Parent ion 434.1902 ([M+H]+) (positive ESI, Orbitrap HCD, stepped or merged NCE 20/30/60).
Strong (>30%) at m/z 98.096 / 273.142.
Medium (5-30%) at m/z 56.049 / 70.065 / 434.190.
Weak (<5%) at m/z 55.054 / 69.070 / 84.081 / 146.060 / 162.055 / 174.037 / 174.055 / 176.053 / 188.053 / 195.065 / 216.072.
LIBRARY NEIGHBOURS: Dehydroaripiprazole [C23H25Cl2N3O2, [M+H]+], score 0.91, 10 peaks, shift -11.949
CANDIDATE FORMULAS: C19H32ClF4NOS (0.0 ppm), C25H27N3O2S (+1.2 ppm), C15H25F2N9O2S (+2.1 ppm), C22H25F6NO (-2.6 ppm), C27H28ClNO2 (+4.8 ppm); 72 CHNOPSFCl formulas within 5 ppm
FORMULA: C25H27N3O2S
SMILES: C(CCOc1ccc2ccc(=O)[nH]c2c1)CN1CCN(c2cccc3sccc23)CC1
NAME: Brexpiprazole
